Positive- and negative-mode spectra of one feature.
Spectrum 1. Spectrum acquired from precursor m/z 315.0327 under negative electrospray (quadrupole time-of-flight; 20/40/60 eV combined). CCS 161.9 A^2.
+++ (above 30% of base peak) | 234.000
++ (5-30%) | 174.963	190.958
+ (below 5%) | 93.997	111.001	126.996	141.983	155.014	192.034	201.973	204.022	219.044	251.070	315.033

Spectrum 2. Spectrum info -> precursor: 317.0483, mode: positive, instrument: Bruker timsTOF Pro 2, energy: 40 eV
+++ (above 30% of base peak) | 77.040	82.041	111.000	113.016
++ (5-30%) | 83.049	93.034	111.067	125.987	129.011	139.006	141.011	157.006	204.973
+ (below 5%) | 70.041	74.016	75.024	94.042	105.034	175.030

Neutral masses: 316.0400 from 315.0327 as [M-H]-, 316.0410 from 317.0483 as [M+H]+.
{"formula": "C11H13ClN4O3S", "fragments": "from the [M+H]+ precursor, 204.973 C7H6ClO3S+; 113.016 C6H6Cl+; 111.000 C6H4Cl+; 82.041 C3H4N3+; 77.040 C6H5+", "smiles": "O=S(=O)(c1cc(Cl)ccc1OC)N(C)Cc1nnc[nH]1"}
